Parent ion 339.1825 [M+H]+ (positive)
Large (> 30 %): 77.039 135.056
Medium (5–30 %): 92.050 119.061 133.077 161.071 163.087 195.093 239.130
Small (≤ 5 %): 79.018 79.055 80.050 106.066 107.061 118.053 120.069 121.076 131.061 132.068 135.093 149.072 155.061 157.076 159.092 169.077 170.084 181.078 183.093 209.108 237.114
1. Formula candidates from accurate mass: C9H23FN10OS (-2.6 ppm), C19H22N4O2 (+2.8 ppm), C16H28F2O3S (+7.4 ppm), C16H32ClO3P (-7.5 ppm); 37 CHNOPSFCl formulas within 10 ppm
2. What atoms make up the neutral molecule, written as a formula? C19H22N4O2
3. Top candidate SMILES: c12ccccc1N(C)C(=O)CCN2C(=O)c1cc(C2CC2)nn1CC
4. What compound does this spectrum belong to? 5-(3-cyclopropyl-1-ethyl-1H-pyrazole-5-carbonyl)-1-methyl-2,3,4,5-tetrahydro-1H-1,5-benzodiazepin-2-one
5. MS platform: Bruker timsTOF Pro 2
6. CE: 60 eV
7. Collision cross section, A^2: 180.5
